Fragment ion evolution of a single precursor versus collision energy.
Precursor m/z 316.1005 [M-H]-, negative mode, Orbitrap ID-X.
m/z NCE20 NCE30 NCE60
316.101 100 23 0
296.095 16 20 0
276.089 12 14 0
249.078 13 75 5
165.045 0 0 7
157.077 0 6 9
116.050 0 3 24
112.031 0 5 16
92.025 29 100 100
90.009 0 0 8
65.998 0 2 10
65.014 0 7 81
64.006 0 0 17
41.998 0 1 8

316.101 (C15H12F2N5O-) is most intense at low collision energy but is overtaken by 92.025 (C4H2N3-) at high collision energy.
fragments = 296.095 C15H11FN5O-; 276.089 C15H10N5O-; 249.078 C14H9N4O-; 112.031 C4H3FN3-; 92.025 C4H2N3-; 65.014 C3HN2-; 64.006 C3N2-
formula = C15H13F2N5O
smiles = Cc1nn(-c2ccccc2)cc1C(=O)Nc1cnn(C(F)F)c1
